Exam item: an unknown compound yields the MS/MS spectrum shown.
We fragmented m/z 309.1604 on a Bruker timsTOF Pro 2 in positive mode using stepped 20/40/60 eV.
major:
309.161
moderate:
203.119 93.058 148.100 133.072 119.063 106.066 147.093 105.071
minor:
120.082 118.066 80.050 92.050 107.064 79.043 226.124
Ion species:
[M+H]+
Monoisotopic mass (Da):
308.1525
What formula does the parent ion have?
C19H21N2O2+
Label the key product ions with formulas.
203.119 C12H15N2O+; 148.100 C9H12N2+; 147.093 C9H11N2+; 120.082 C8H10N+; 118.066 C8H8N+; 106.066 C7H8N+; 105.071 C8H9+; 93.058 C6H7N+
Peak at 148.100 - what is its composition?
C9H12N2+
Loss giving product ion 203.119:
C7H6O
Molecular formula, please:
C19H20N2O2
Sum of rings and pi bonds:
11
What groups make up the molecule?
amide, benzene ring, pyridine
Molecular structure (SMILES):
O=C(C1CCc2ccccc2O1)N(Cc1ccncc1)C1CC1
